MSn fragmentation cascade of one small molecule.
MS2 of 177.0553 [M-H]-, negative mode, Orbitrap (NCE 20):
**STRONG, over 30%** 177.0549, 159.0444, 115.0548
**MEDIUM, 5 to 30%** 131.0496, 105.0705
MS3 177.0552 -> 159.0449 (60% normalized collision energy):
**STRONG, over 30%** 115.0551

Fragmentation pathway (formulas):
C10H9O3- -(H2O)-> C10H7O2-
What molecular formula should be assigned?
C10H10O3
Output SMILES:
O=C(O)C1(O)Cc2ccccc2C1
